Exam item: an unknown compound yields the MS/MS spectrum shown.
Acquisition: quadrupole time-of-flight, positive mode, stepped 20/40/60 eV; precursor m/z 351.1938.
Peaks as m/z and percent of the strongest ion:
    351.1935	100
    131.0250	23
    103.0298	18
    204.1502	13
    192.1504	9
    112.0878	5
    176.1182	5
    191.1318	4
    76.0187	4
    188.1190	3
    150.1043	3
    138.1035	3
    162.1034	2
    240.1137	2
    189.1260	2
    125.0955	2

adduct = [M+H]+
formula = C19H22N6O
groups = amide; nitrile; pyridine; pyrrolidine
smiles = CC(C)c1n[nH]c(C2CN(C(=O)c3cnccc3C#N)CC2C2CC2)n1
